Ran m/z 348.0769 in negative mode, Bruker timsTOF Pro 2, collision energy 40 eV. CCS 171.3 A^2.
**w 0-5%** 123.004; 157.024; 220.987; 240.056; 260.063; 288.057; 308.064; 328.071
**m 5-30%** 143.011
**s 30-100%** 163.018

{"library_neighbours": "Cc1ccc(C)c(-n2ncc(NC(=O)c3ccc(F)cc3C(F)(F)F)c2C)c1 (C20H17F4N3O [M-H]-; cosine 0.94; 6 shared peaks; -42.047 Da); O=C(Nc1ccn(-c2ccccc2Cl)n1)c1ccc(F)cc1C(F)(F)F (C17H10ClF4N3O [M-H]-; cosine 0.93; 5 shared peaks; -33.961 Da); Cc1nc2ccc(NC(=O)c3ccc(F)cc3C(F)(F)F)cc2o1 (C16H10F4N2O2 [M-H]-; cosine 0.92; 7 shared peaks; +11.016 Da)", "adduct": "[M-H]-", "neutral_mass": "349.0838", "formula": "C17H11F4N3O", "precursor_ion": "C17H10F4N3O-", "fragments": "308.064 C17H8F2N3O-, 163.018 C7H3F4-, 143.011 C7H2F3-", "rdbe": "12", "smiles": "c1ccc(-n2nccc2NC(=O)c2ccc(F)cc2C(F)(F)F)cc1", "name": "4-fluoro-N-(1-phenyl-1H-pyrazol-5-yl)-2-(trifluoromethyl)benzamide"}
